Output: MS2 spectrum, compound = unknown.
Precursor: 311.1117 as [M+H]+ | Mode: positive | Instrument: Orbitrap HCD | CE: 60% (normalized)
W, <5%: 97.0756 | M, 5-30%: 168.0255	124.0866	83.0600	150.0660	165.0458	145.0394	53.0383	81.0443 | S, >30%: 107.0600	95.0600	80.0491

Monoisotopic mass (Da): 310.1041. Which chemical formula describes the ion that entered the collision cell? C14H14F3N4O+. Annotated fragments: 168.0255 C8H4F2NO+; 165.0458 C8H6FN2O+; 150.0660 C7H8N3O+; 124.0866 C6H10N3+; 107.0600 C6H7N2+; 95.0600 C5H7N2+; 83.0600 C4H7N2+; 80.0491 C5H6N+. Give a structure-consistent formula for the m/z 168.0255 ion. C8H4F2NO+. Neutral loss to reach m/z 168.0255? C6H10FN3. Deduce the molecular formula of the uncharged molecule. C14H13F3N4O. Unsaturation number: 9. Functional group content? urea; benzene ring; imidazole; trifluoromethyl. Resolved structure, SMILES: O=C(Nc1ccccc1C(F)(F)F)N1CCc2nc[nH]c2C1. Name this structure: N-[2-(TRIFLUOROMETHYL)PHENYL]-1H,4H,5H,6H,7H-IMIDAZO[4,5-C]PYRIDINE-5-CARBOXAMIDE.
